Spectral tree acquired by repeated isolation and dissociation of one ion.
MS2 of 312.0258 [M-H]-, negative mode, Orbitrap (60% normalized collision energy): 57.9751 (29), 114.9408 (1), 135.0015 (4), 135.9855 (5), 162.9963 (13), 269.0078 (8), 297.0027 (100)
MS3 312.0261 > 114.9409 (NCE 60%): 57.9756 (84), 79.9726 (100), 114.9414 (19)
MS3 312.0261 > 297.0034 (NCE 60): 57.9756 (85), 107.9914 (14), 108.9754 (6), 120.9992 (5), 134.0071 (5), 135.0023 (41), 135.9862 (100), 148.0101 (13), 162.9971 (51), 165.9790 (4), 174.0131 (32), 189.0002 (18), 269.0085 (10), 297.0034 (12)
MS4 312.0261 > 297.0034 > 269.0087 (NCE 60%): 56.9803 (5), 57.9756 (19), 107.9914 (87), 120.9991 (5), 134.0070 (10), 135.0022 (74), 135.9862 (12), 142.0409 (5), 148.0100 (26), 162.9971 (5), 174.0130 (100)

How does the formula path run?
C15H10N3OS2- -(CH3)-> C14H7N3OS2- -(CO)-> C13H7N3S2-
MolecularFormula:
C15H11N3OS2
Chemical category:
Organoheterocyclic compounds > Benzothiazoles
Proposed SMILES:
COc1ccc2nc(Nc3nc4ccccc4s3)sc2c1
